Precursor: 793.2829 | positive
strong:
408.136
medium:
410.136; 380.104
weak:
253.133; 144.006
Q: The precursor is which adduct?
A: [2M+Na]+
Q: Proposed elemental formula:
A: C20H23N3O3S
Q: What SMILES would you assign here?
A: CCOc1ncccc1C(=O)N1CSCC1C(=O)Nc1ccc(C)c(C)c1
Q: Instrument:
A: Bruker timsTOF Pro 2
Q: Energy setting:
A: 60 eV
Q: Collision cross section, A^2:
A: 277.0
